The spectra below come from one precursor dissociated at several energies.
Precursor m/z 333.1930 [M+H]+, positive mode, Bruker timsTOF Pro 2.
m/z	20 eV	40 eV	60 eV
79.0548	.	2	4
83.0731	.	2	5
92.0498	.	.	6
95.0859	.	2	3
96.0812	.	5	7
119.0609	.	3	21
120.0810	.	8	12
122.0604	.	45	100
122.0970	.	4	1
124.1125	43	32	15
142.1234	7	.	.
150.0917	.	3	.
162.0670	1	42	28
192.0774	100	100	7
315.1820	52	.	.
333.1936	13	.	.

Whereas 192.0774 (C9H10N3O2+) is the most intense fragment under gentle conditions, 122.0604 (C7H8NO+) prevails under harsh ones.
{"fragments": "315.1820 C17H23N4O2+; 192.0774 C9H10N3O2+; 162.0670 C8H8N3O+; 124.1125 C8H14N+; 122.0604 C7H8NO+; 120.0810 C8H10N+; 119.0609 C7H7N2+", "formula": "C17H24N4O3", "name": "3-cyclopropyl-3-hydroxy-N-({5H,7H,8H-pyrano[4,3-d]pyrimidin-2-yl}methyl)piperidine-1-carboxamide", "smiles": "O=C(NCc1ncc2c(n1)CCOC2)N1CCCC(O)(C2CC2)C1"}
